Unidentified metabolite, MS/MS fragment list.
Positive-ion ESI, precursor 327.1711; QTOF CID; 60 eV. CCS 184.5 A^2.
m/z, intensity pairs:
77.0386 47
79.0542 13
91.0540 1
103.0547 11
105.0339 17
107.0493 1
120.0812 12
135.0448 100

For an [M+H]+ ion, the uncharged species has mass 327.1711 - 1.0073 = 326.1638 Da.
The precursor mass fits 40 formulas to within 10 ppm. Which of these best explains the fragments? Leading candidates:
C16H23FN2O4 -1.1 ppm, 99%
C19H22N2O3 +2.4 ppm, 99%
C14H23ClN6O +5.0 ppm, 99%
C13H23N6O2P +5.6 ppm, 99%
Fragment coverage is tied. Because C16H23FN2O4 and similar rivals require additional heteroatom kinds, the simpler C19H22N2O3 is chosen (+2.4 ppm; RDBE 10).
Peak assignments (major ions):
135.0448 C8H7O2+, loss of C11H16N2O; methylenedioxybenzyl or methoxybenzoyl
120.0812 C8H10N+, loss of C11H13NO3
105.0339 C7H5O+, loss of C12H18N2O2
103.0547 C8H7+, loss of C11H16N2O3
79.0542 C6H7+, loss of C13H16N2O3
77.0386 C6H5+, loss of C13H18N2O3; phenyl
Suggested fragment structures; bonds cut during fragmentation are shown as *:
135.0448 *Cc1ccc2c(c1)OCO2
120.0812 *C(N)Cc1ccccc1
103.0547 *C(*)Cc1ccccc1
79.0542 *c1ccccc1
Solution: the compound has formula C19H22N2O3 and SMILES CN(Cc1ccc2c(c1)OCO2)C(=O)CC(N)Cc1ccccc1.
